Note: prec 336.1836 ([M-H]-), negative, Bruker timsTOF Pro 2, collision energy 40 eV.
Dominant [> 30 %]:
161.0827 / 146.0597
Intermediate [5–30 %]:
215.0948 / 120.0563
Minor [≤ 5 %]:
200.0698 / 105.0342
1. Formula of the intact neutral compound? C19H23N5O
2. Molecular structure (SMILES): Cc1nn(C)c2ncc(NC(=O)C(C)N(C)Cc3ccccc3)cc12
